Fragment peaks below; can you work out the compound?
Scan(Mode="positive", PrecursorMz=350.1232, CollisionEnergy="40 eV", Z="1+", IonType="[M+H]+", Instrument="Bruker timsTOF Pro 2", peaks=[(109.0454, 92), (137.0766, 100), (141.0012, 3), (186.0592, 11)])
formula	C18H20FNO3S
smiles	CC(C)(C(=O)NCCS(=O)(=O)c1ccccc1)c1ccccc1F
